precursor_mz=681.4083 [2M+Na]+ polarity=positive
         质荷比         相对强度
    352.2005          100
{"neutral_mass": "329.2103", "formula": "C19H27N3O2", "instrument": "Bruker timsTOF Pro 2", "collision_energy": "stepped 20/40/60 eV", "ccs": "266.6"}
